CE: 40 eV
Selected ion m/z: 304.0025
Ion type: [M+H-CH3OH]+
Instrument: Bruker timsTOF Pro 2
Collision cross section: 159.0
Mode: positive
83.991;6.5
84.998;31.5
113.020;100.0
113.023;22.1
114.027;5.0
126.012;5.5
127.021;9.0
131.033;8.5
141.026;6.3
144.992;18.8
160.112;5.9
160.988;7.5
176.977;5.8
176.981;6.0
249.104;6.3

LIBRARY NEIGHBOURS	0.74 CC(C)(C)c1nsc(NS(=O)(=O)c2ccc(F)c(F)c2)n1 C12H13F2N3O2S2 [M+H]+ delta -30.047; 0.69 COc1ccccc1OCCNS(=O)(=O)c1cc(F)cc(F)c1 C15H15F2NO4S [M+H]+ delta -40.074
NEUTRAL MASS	335.0210
CANDIDATE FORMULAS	C11H11F2N3O3S2 (+1.3 ppm), C16H14ClNOS2 (+2.7 ppm), C11H7Cl2N9 (+3.9 ppm), C8H10ClF4N5OS (-4.9 ppm), C10H11Cl2N5O4 (+7.8 ppm); 99 CHNOPSFCl formulas within 10 ppm
FORMULA	C11H11F2N3O3S2
FRAGMENTS	176.981 C6H3F2O2S+, 176.977 C4H5N2O2S2+, 113.020 C6H3F2+
GROUPS	methoxy, sulfonamide, benzene ring, aryl fluoride
SMILES	CC(OC)c1nsc(NS(=O)(=O)c2ccc(F)c(F)c2)n1
